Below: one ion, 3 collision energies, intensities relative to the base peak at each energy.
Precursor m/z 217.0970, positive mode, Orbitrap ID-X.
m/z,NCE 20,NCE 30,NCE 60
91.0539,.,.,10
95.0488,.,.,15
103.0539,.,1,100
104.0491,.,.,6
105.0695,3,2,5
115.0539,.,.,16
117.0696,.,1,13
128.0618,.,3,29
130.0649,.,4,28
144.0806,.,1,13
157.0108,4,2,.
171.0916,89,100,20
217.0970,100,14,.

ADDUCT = [M+H]+
FRAGMENTS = 171.0916 C11H11N2+
FORMULA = C12H12N2O2
SMILES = Cc1nn(CC(=O)O)cc1-c1ccccc1
